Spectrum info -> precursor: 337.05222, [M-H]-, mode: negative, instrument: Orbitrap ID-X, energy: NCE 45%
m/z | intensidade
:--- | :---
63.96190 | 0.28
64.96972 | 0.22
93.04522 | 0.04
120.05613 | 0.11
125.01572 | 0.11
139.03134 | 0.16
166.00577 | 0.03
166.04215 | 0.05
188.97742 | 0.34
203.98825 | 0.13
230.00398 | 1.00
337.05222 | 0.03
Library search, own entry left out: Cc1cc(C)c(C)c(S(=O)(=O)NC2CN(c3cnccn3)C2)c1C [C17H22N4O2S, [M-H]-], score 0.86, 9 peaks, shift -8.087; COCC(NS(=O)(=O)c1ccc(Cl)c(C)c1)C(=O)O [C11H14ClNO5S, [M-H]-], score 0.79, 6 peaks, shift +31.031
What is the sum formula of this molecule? C14H15ClN4O2S
Peak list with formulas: 230.00398 C9H9ClNO2S-; 203.98825 C7H7ClNO2S-; 188.97742 C7H6ClO2S-; 125.01572 C7H6Cl-; 120.05613 C6H6N3-; 93.04522 C5H5N2-; 64.96972 HO2S-; 63.96190 O2S-
Resolved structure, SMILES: Cc1ccc(S(=O)(=O)NC2CN(c3cnccn3)C2)cc1Cl
